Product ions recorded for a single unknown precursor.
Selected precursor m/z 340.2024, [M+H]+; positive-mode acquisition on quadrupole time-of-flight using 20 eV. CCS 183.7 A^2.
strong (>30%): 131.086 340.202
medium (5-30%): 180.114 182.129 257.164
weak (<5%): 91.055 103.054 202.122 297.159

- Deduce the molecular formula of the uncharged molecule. C20H25N3O2
- Inferred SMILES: Cc1cc(CN2CCN(C(=O)C3(c4ccccc4)CCC3)CC2)no1
